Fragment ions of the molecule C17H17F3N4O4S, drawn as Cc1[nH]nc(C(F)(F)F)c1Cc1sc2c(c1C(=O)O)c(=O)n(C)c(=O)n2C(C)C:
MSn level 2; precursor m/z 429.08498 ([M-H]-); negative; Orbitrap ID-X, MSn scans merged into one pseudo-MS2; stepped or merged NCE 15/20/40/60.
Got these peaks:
149.03248:100[C5H4F3N2-] 385.09317:98 342.03875:22 273.04386:14 181.00681:13 173.03250:9 129.02651:9[C5H3F2N2-] 41.99820:7[CNO-] 223.05370:7 343.04662:6 57.97530:6 81.01424:6 302.02643:6 341.03092:4 101.02042:4 327.01533:4 193.00677:4 232.01737:3 121.99392:3 243.01944:3
